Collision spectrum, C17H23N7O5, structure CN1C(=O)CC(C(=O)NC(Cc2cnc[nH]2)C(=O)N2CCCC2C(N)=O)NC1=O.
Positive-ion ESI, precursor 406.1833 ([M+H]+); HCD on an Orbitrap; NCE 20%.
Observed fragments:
70.0649; 0.09 C4H8N+
110.0712; 0.02 C5H8N3+
115.0863; 1.00 C5H11N2O+
264.1085; 0.21 C11H14N5O3+
292.1037; 0.85 C12H14N5O4+
389.1562; 0.02 C17H21N6O5+
406.1827; 0.41 C17H24N7O5+
